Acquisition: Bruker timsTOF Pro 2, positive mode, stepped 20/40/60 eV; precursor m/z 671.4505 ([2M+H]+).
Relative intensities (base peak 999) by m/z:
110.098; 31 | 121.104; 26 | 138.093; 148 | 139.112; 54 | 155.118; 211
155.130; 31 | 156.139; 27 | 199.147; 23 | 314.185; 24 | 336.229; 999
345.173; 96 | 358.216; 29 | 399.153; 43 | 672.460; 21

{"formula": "C18H29N3O3", "smiles": "CC1CC1N1CC(NC(=O)NC2CCCC23CCOCC3)CC1=O", "name": "3-[1-(2-methylcyclopropyl)-5-oxopyrrolidin-3-yl]-1-{8-oxaspiro[4.5]decan-1-yl}urea"}
